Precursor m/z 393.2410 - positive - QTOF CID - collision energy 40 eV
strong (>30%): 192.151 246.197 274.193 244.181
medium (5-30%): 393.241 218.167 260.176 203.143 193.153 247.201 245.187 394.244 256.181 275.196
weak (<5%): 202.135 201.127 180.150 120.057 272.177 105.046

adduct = [M+H]+
neutral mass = 392.2325
formula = C22H28N6O
fragments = 246.197 C15H24N3+, 244.181 C15H22N3+, 218.167 C13H20N3+, 202.135 C12H16N3+, 192.151 C11H18N3+
smiles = Cc1nc(N2CCC(c3nc(-c4ccccn4)no3)CC2)nc(C)c1CC(C)C
